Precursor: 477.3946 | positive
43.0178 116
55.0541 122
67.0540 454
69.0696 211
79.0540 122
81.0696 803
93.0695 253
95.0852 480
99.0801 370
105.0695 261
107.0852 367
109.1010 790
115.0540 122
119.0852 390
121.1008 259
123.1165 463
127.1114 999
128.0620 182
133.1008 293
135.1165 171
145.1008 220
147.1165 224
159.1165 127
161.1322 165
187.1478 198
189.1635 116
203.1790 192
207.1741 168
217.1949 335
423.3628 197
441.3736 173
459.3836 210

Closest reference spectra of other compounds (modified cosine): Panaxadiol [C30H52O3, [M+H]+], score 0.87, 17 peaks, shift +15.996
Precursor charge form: [M+H]+
Identify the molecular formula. C30H52O4
Best-matching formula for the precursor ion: C30H53O4+
What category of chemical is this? Terpene glycosides
Pathway, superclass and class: Terpenoids / Triterpenoids / Dammarane and Protostane triterpenoids
Name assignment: Panaxatriol
Inferred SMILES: CC1(C)CCCC(C)(C2CCC3(C)C2C(O)CC2C4(C)CCC(O)C(C)(C)C4C(O)CC23C)O1
Most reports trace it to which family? Araliaceae
Instrument: Orbitrap ID-X, MSn scans merged into one pseudo-MS2
Collision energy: NCE 20/30/40/60 merged
